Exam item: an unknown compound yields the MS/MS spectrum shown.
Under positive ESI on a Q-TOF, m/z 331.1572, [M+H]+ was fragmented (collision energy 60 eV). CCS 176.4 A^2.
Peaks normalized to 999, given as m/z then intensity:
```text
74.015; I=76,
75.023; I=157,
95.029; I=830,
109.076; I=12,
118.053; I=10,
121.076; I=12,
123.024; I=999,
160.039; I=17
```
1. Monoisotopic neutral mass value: 330.1492
2. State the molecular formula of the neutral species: C17H19FN4O2
3. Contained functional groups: amide, benzene ring, pyrrolidine, pyrazole, aryl fluoride
4. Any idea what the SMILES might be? c1(C2CN(C(=O)c3ccccc3F)CC2C(=O)NC)cnn(C)c1
